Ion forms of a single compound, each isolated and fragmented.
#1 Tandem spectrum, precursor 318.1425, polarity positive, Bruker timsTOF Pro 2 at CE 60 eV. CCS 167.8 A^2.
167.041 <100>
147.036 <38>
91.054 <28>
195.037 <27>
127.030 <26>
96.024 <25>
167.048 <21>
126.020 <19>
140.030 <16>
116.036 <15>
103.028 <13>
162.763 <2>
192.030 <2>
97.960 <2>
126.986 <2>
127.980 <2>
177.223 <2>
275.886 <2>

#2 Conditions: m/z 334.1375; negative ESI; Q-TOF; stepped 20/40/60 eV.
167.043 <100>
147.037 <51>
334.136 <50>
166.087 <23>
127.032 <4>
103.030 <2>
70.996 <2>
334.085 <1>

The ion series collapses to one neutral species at 335.1458 from 318.1425 as [M+H-H2O]+; 335.1448 from 334.1375 as [M-H]-.
Q: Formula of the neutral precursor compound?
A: C17H19F2N3O2
Q: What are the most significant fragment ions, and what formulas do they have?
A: from the [M-H]- precursor, 167.043 C8H5F2N2-, 166.087 C9H12NO2-, 147.037 C8H4FN2-
Q: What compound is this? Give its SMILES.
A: O=C(NCC1(C2(O)CCC2)CC1)c1c(C(F)F)nc2ccccn12
Q: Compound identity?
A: 2-(difluoromethyl)-N-{[1-(1-hydroxycyclobutyl)cyclopropyl]methyl}imidazo[1,2-a]pyridine-3-carboxamide
